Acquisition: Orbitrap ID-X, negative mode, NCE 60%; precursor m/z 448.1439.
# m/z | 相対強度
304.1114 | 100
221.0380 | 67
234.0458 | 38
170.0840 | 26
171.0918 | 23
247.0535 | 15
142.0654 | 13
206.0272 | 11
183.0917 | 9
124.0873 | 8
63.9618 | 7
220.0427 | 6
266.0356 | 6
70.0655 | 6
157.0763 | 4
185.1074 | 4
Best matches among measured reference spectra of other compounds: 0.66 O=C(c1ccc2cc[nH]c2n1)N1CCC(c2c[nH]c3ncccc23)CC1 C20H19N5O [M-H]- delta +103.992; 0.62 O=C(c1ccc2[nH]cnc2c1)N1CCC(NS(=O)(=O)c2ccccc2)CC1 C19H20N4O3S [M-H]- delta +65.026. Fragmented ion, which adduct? [M-H]-. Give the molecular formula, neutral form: C23H23N5O3S. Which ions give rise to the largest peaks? 304.1114 C15H18N3O2S-; 247.0535 C12H11N2O2S-; 221.0380 C10H9N2O2S-. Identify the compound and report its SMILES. CC1=C(c2ccccc2)S(=O)(=O)N=C1N1CCCN(C(=O)Nc2cccc(C#N)c2)CC1. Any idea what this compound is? N-(3-CYANOPHENYL)-4-(4-METHYL-1,1-DIOXIDO-5-PHENYL-3-ISOTHIAZOLYL)-1,4-DIAZEPANE-1-CARBOXAMIDE.
